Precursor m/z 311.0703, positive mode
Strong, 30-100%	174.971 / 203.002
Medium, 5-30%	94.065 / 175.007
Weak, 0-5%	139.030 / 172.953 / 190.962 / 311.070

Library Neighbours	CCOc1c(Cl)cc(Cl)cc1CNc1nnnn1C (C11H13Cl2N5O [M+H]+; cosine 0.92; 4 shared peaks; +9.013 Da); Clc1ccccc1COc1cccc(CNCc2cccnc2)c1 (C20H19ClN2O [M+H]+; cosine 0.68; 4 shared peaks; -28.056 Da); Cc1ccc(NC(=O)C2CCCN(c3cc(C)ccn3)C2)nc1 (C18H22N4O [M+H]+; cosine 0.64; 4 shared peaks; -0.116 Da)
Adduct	[M+H]+
Neutral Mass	310.0640
Formula	C15H16Cl2N2O
Fragments	203.002 C9H9Cl2O+; 175.007 C8H9Cl2+; 174.971 C7H5Cl2O+; 94.065 C6H8N+
Smiles	c1c(Cl)cc(Cl)c(OCC)c1CNCc1cccnc1
Instrument	Orbitrap ID-X
Collision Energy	NCE 30%
